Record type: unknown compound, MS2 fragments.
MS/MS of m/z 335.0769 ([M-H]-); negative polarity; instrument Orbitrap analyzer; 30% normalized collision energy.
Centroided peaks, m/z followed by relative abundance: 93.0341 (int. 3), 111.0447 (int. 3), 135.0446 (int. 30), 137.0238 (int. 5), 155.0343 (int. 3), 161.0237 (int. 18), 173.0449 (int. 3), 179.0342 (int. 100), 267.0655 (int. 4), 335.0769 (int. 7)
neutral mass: 336.0845
formula: C16H16O8
class: Cinnamic acids and derivatives
np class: Shikimates and Phenylpropanoids > Phenylpropanoids (C6-C3) > Cinnamic acids and derivatives
smiles: C1(O)C(O)C=C(C(=O)O)CC1OC(=O)C=Cc1ccc(O)c(O)c1
name: 5-O-Caffeoylshikimic acid
reported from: Sarcandra glabra, Pteridium aquilinum, among others
